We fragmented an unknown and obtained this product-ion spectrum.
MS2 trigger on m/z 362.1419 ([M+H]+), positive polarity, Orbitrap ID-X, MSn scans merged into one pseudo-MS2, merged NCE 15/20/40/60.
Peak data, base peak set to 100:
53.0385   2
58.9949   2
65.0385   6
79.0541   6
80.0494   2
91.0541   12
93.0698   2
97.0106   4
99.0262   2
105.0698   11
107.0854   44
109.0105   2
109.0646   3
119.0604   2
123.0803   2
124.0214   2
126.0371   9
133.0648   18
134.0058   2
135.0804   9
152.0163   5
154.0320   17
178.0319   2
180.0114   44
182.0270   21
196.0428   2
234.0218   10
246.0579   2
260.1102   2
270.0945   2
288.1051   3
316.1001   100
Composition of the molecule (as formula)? C19H23NO4S. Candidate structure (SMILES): CCOC(=O)c1c(N2C(=O)C3CC(C)=C(C)CC3C2=O)sc(C)c1C.
